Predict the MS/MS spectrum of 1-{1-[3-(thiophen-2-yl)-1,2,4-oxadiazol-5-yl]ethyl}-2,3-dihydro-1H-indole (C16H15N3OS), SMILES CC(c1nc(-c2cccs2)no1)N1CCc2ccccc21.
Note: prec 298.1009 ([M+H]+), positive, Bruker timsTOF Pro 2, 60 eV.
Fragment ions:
77.039; I=279 <C6H5+>
79.055; I=199 <C6H7+>
103.055; I=155 <C8H7+>
105.070; I=169 <C8H9+>
106.065; I=146 <C7H8N+>
117.058; I=519 <C8H7N+>
118.065; I=352 <C8H8N+>
128.050; I=742 <C9H6N+>
130.066; I=731 <C9H8N+>
131.073; I=667 <C9H9N+>
132.081; I=196 <C9H10N+>
146.097; I=1000 <C10H12N+>
